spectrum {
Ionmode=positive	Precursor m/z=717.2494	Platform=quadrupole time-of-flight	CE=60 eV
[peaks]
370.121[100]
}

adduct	[2M+Na]+
formula	C17H21N3O3S
